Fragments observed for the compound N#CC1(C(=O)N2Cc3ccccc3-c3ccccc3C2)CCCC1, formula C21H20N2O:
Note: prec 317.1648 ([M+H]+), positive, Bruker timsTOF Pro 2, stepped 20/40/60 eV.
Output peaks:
mz,intensity
179.086,999
167.086,792
317.165,632
178.078,589
165.070,151
152.062,142
81.070,88
94.066,51
Ion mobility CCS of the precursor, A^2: 176.5
